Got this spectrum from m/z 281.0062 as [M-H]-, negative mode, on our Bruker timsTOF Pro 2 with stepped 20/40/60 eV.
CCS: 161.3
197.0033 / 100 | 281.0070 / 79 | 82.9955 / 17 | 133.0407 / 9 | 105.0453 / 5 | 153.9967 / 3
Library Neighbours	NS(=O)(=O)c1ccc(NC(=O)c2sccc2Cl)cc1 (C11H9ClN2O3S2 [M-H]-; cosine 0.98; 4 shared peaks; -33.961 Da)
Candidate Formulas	C11H10N2O3S2 (+0.7 ppm), C16H4F2O3 (+2.2 ppm), C12H11O4PS (+6.8 ppm); 63 CHNOPSFCl formulas within 10 ppm
Formula	C11H10N2O3S2
Precursor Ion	C11H9N2O3S2-
Fragments	197.0033 C7H5N2O3S-; 82.9955 C4H3S-
Smiles	C(=O)(Nc1ccc(S(N)(=O)=O)cc1)c1cccs1
